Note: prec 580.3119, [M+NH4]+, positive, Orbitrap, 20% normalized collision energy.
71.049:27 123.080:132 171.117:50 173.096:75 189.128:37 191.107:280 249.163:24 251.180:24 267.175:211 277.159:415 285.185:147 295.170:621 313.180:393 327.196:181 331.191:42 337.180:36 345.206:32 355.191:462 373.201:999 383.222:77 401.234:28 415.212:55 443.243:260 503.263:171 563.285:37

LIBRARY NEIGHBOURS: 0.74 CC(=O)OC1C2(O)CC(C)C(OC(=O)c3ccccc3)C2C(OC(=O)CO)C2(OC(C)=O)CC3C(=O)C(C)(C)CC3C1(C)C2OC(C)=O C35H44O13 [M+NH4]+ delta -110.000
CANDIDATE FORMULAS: C30H42O10 (+0.5 ppm), C23H43Cl2F3N6O2 (+0.7 ppm), C22H48FN4O5PS2 (-1.3 ppm), C27H43FO11 (-1.5 ppm); 172 CHNOPSFCl formulas within 5 ppm
FORMULA: C30H42O10
RDBE: 10
SMILES: CCCC(=O)OC1C(C)CC2(OC(C)=O)C(=O)C3(C)C4CC(C)(C)C(OC(C)=O)C4C(=O)C3(C)C(OC(C)=O)C12
